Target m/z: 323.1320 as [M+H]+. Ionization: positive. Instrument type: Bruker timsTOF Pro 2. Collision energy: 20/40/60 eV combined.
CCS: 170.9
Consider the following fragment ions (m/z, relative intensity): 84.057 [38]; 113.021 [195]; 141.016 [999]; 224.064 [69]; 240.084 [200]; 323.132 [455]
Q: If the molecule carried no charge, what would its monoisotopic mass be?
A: 322.1241
Q: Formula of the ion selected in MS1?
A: C15H17F2N4O2+
Q: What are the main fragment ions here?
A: 240.084 C12H12F2NO2+, 141.016 C7H3F2O+, 113.021 C6H3F2+
Q: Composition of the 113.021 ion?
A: C6H3F2+
Q: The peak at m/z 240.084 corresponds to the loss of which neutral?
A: C3H5N3
Q: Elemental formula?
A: C15H16F2N4O2
Q: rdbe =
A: 9
Q: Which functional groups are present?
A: amide; methoxy; benzene ring; pyrrolidine; aryl fluoride
Q: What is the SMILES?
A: C1C(OC)CN(C(=O)c2cc(F)ccc2F)C1c1nncn1C
